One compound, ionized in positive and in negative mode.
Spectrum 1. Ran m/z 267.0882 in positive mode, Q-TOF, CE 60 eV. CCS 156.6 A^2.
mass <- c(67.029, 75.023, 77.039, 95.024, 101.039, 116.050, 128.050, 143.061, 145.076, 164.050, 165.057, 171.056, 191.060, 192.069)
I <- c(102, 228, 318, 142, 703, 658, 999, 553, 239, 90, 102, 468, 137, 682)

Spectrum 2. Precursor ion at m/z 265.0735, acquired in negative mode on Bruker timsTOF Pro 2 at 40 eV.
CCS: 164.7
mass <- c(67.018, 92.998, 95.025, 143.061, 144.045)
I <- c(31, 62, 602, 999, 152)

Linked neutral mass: 266.0809 from 267.0882 as [M+H]+, 266.0808 from 265.0735 as [M-H]-
Question: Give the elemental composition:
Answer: C14H10N4O2
Question: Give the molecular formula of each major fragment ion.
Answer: from the [M-H]- precursor, 143.061 C9H7N2-; 95.025 C4H3N2O-
Question: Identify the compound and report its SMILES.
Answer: O=C(Nc1cccc2cccnc12)c1ccc(=O)[nH]n1
Question: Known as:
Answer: 6-oxo-N-(quinolin-8-yl)-1,6-dihydropyridazine-3-carboxamide
